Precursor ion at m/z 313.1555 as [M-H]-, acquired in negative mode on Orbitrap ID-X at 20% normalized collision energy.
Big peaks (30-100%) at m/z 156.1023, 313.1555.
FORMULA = C18H22N2O3
FRAGMENTS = 156.1023 C8H14NO2-
SMILES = Cc1[nH]c2ccccc2c1C(=O)N1CCCC(CCC(=O)O)C1
